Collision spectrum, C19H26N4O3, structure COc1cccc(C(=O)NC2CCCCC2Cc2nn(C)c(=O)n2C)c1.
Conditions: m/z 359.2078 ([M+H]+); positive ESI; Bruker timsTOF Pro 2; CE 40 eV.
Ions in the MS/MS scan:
77.0394,8(C6H5+)  81.0706,3(C6H9+)  92.0265,4  107.0499,27(C7H7O+)  109.0656,4(C7H9O+)  126.0670,43(C5H8N3O+)
128.0823,3(C5H10N3O+)  135.0452,100(C8H7O2+)  152.0717,3(C8H10NO2+)  208.1456,34(C11H18N3O+)
